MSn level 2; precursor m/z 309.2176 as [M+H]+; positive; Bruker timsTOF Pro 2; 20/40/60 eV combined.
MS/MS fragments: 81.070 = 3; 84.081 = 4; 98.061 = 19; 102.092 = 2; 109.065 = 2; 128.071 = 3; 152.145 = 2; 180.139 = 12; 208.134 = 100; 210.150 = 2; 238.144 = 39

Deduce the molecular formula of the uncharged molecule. C17H28N2O3
Proposed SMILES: O=C(C1CCCCC1C(=O)N1CCCC(O)C1)N1CCCC1
